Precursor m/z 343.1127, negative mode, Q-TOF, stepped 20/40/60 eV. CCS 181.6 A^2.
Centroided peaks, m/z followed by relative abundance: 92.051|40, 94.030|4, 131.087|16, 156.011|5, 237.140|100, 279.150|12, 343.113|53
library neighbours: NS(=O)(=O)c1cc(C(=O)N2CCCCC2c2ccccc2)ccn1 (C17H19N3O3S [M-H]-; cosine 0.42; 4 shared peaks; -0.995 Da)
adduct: [M-H]-
formula: C18H20N2O3S
name: N-[(1-phenylcyclobutyl)methyl]-2-(pyridine-2-sulfonyl)acetamide
smiles: O=C(CS(=O)(=O)c1ccccn1)NCC1(c2ccccc2)CCC1
